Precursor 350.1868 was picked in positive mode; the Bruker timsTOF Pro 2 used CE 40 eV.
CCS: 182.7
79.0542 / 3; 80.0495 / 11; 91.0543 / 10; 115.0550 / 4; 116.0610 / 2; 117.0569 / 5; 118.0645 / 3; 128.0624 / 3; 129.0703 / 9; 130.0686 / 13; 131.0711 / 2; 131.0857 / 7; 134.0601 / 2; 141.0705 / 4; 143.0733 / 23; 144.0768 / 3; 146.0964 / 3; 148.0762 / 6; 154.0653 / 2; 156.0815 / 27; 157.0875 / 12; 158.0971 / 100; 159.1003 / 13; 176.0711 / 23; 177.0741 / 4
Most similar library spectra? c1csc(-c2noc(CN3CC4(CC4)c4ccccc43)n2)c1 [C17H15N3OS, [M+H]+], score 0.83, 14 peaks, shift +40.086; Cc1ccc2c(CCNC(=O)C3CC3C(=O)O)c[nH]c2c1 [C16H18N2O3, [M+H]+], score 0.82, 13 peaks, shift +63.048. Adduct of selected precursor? [M+H]+. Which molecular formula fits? C21H23N3O2. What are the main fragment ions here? 176.0711 C10H10NO2+; 158.0971 C11H12N+; 156.0815 C11H10N+. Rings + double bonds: 12. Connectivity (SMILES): CC(=O)Nc1cc(C(=O)NCc2cccc(N3CC=CC3)c2)ccc1C. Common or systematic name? N-{[3-(2,5-dihydro-1H-pyrrol-1-yl)phenyl]methyl}-3-acetamido-4-methylbenzamide.
